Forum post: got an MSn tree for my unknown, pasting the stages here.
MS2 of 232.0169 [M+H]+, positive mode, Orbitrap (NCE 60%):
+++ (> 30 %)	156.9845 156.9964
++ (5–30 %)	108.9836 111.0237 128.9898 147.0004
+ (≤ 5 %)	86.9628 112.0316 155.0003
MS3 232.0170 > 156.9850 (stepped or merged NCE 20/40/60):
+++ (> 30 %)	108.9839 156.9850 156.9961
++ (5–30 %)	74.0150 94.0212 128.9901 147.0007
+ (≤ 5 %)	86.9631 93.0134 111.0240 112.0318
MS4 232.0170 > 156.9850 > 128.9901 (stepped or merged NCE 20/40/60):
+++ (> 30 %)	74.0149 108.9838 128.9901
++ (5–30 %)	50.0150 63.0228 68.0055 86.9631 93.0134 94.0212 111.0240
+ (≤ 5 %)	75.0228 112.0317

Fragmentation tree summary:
C9H8ClFNO3+ -(C2H5NO2)-> C7H3ClFO+ -(CO)-> C6H3ClF+
Assigned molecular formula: C9H7ClFNO3
SMILES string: O=C(O)CNC(=O)c1c(F)cccc1Cl
